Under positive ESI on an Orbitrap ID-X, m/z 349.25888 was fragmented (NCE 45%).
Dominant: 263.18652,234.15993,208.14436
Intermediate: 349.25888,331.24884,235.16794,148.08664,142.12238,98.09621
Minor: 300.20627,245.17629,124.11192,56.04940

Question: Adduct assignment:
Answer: [M+H]+
Question: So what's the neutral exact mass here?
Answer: 348.2525
Question: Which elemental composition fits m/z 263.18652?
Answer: C14H23N4O+
Question: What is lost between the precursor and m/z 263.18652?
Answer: C5H10O
Question: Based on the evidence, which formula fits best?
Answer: C19H32N4O2
Question: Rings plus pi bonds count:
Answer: 6
Question: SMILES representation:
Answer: Cc1cc(N2CCC(C)(O)CC2)nc(C(C)N2CCC(C)(O)CC2)n1
